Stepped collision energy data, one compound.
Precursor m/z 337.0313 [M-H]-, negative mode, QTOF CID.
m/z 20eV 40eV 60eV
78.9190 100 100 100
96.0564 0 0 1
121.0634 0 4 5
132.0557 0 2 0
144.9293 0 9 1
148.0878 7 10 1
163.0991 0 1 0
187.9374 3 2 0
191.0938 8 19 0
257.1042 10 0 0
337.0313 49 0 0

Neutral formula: C13H15BrN4O2
Putative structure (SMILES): Cc1nc(C2CCCCN2C(=O)c2ccoc2Br)n[nH]1
